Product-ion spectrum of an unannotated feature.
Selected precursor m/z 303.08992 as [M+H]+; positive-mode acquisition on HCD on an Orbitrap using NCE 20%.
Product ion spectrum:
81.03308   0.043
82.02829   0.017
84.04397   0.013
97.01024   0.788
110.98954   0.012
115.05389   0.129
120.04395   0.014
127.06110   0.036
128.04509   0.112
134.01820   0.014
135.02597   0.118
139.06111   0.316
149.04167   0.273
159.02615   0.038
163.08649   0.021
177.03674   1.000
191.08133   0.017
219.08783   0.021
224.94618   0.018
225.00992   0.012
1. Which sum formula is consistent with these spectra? C14H14N4O2S
2. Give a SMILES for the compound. Cn1cc(C(=O)N(Cc2ccoc2)Cc2cccs2)nn1
